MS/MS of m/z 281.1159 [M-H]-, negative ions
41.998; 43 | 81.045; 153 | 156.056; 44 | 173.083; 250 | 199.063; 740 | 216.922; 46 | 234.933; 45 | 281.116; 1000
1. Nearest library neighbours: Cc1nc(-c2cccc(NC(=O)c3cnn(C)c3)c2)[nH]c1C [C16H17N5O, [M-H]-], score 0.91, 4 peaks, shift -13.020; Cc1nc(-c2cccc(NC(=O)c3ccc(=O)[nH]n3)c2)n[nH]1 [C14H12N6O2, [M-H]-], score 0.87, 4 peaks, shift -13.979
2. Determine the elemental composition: C14H14N6O
3. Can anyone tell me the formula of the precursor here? C14H13N6O-
4. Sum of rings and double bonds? 11
5. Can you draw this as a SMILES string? Cc1nc(-c2cccc(NC(=O)c3cnn(C)c3)c2)n[nH]1
6. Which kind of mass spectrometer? Orbitrap ID-X
7. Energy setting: merged NCE 20/30/60
